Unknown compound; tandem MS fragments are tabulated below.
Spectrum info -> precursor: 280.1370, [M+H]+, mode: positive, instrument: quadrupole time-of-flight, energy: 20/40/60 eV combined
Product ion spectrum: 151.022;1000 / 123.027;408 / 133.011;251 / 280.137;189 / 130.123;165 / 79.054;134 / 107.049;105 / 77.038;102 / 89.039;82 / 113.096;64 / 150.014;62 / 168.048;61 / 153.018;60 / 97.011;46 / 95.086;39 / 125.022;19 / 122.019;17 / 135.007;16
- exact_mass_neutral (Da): 279.1293
- Determine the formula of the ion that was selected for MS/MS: C15H22NO2S+
- Identify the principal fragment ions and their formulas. 151.022 C8H7OS+, 133.011 C8H5S+, 130.123 C7H16NO+, 123.027 C7H7S+, 79.054 C6H7+
- Which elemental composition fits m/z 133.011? C8H5S+
- How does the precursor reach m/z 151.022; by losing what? C7H15NO
- Provide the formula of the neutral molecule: C15H21NO2S
- Compute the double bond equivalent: 6
- Functional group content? amide; thiophene
- 2D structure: CC(NC(=O)C1CC1c1ccsc1)C1CCOCC1
